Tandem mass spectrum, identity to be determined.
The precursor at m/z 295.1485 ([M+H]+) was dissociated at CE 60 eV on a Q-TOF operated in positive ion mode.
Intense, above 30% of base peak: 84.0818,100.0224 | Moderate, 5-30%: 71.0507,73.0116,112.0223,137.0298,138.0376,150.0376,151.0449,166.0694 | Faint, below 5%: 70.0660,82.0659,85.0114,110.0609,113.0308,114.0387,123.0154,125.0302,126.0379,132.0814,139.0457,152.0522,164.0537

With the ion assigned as [M+H]+, the free molecule has mass 295.1485 - 1.0073 = 294.1412.
The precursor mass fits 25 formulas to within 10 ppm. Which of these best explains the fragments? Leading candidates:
C12H23FN2O3S -0.4 ppm, 80%
C15H22N2O2S +3.5 ppm, 100%
C8H19FN8OS +8.7 ppm, 96%
C10H20F2N6S -8.8 ppm, 92%
The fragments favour C15H22N2O2S (+3.5 ppm; RDBE 6).
The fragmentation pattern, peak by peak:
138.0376 C7H8NS+, loss of C8H15NO2
137.0298 C7H7NS+, loss of C8H16NO2
112.0223 C5H6NS+, loss of C10H17NO2
100.0224 C4H6NS+, loss of C11H17NO2
84.0818 C5H10N+, loss of C10H13NO2S; tetrahydropyridinium (piperidine type)
Possible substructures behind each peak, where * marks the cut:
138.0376 *CCC(*)c1nc(C)cs1
137.0298 *CCC(*)c1nc(C)cs1
112.0223 *C(*)c1nc(C)cs1
100.0224 *c1nc(C)cs1
Identified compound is 1-[2-(4-methyl-1,3-thiazol-2-yl)piperidin-1-yl]-2-(oxolan-2-yl)ethan-1-one; C15H22N2O2S; Cc1csc(C2CCCCN2C(=O)CC2CCCO2)n1
